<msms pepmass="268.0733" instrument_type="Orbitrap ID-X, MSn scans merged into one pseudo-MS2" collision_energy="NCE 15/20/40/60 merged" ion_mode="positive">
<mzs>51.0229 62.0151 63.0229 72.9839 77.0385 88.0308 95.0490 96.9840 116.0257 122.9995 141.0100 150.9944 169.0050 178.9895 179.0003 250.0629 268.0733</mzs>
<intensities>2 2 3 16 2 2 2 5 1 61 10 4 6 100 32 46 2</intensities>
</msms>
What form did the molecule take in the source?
[M+H]+
Write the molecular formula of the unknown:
C13H14ClNO3
Proposed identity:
7-chloro-N-(2-hydroxy-2-methylpropyl)-1-benzofuran-4-carboxamide
What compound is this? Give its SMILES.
CC(C)(O)CNC(=O)c1ccc(Cl)c2occc12
